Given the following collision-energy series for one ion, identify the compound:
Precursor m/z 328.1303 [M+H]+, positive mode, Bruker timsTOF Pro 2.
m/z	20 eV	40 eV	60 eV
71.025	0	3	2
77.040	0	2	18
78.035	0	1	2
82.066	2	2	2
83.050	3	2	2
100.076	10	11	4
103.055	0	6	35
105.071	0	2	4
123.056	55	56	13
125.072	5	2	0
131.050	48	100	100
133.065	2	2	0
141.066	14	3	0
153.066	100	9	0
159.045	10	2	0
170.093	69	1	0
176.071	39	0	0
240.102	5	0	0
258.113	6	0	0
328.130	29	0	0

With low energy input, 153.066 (C7H9N2O2+) is the prominent product ion; with high energy input, 131.050 (C9H7O+) is.
- Exercise: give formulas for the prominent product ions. 176.071 C10H10NO2+; 170.093 C7H12N3O2+; 153.066 C7H9N2O2+; 141.066 C6H9N2O2+; 131.050 C9H7O+; 123.056 C6H7N2O+; 103.055 C8H7+; 100.076 C5H10NO+
- Suggest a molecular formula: C17H17N3O4
- Write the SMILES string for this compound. O=C(Cc1coc2ccccc12)NC1(c2ncon2)CCOCC1
